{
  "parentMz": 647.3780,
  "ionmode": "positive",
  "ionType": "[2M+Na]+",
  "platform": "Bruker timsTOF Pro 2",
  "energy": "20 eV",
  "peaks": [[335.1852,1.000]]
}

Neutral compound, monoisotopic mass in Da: 312.1950. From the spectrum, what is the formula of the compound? C18H24N4O. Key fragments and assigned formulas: 335.1852 C18H24N4NaO+.
